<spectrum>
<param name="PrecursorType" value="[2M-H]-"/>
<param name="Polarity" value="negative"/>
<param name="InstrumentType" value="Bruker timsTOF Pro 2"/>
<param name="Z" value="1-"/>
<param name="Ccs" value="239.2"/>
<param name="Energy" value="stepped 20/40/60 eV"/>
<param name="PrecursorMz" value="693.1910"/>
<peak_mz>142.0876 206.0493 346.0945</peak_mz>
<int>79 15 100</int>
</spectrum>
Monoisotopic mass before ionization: 347.1003
Elemental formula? C15H19F2NO4S
Peak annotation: 206.0493 C7H12NO4S-, 142.0876 C7H12NO2-
Identify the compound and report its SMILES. O=C(O)CC1CCCN(S(=O)(=O)CCc2c(F)cccc2F)C1
